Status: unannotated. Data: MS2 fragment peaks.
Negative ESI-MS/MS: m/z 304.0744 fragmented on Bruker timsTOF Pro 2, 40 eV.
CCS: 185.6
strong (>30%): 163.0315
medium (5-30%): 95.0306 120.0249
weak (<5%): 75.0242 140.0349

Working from [M-H]-: M = 304.0744 + 1.0073 = 305.0817 Da.
formula_candidates=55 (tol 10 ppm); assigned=C14H12FN3O4; error=+1.6 ppm; rdbe=10
Proposed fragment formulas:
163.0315 C8H4FN2O-, loss of C6H7NO3
95.0306 C6H4F-, loss of C8H7N3O4
Which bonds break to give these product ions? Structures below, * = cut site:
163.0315 *c1noc(-c2cccc(F)c2)n1
95.0306 *c1cccc(F)c1
The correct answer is (1r,3r)-3-[5-(3-fluorophenyl)-1,2,4-oxadiazole-3-amido]cyclobutane-1-carboxylic acid, C14H12FN3O4, SMILES O=C(NC1CC(C(=O)O)C1)c1noc(-c2cccc(F)c2)n1.
